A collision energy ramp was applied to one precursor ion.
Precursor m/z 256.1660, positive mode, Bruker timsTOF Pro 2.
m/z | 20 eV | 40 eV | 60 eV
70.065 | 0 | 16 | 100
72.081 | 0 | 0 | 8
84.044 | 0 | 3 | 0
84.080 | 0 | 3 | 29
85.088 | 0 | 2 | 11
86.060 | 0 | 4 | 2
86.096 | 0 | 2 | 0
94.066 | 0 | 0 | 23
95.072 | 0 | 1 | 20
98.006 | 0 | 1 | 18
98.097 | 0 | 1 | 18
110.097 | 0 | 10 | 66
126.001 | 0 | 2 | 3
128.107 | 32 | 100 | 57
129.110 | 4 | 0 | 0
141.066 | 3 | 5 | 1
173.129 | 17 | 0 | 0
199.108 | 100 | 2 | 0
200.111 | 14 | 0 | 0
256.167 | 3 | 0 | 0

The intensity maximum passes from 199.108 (C9H15N2O3+) at low energy to 70.065 (C4H8N+) at high energy.
Adduct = [M+H]+
Formula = C12H21N3O3
Smiles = C1C(C)OC(C)CN1CC(=O)NC(=O)NC1CC1
